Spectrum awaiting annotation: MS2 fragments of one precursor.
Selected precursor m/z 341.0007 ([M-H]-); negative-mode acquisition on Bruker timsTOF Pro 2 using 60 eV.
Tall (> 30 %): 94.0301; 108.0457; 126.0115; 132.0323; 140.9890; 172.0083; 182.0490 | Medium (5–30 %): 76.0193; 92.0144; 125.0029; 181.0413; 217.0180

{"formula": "C13H11ClN2O5S", "groups": "carboxylic acid; methoxy; aniline nitrogen; sulfonamide; benzene ring; pyridine; aryl chloride", "smiles": "COc1ccc(S(=O)(=O)Nc2ccc(Cl)c(C(=O)O)c2)cn1"}
